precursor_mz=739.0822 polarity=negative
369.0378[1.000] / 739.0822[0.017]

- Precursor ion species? [2M-H]-
- So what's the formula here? C12H13F3N2O6S
- What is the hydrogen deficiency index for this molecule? 6
- Which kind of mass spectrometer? Bruker timsTOF Pro 2
- CE: 20 eV
- Collision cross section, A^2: 236.0
